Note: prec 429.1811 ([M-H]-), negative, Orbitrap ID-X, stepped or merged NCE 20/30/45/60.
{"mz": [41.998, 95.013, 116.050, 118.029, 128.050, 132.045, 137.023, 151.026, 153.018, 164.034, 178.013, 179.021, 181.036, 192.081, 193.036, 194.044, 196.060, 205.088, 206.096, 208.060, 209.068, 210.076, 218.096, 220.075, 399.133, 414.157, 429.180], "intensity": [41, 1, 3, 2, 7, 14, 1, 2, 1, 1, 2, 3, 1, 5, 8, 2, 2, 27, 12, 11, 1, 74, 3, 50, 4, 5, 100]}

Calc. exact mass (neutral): 430.1893. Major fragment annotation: 210.076 C10H12NO4-; 208.060 C10H10NO4-; 206.096 C15H12N-; 132.045 C8H6NO-; 41.998 CNO-. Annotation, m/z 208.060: C10H10NO4-. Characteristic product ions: 41.998 = cyanate. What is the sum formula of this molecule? C26H26N2O4. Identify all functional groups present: amide, methoxy, benzene ring, indole. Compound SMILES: COc1cc(C(=O)NCC(c2ccccc2)c2c[nH]c3ccccc23)cc(OC)c1OC.
